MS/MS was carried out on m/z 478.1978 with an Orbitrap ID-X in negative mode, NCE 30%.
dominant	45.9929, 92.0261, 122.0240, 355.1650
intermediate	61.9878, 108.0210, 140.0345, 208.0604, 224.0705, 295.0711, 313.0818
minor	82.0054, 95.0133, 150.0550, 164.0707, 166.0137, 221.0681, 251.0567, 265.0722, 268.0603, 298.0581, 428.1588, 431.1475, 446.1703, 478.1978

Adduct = [M-H]-
Neutral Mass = 479.2056
Precursor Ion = C26H28N3O6-
Fragments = 355.1650 C20H23N2O4-; 122.0240 C6H4NO2-; 45.9929 NO2-
Formula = C26H29N3O6
Rdbe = 14
Class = Hydropyridines
Groups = ester; methoxy; tertiary amine; nitro; benzene ring
Smiles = COC(=O)C1=C(C)NC(C)=C(C(=O)OCCN(C)Cc2ccccc2)C1c1cccc([N+](=O)[O-])c1
Name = Nicardipine
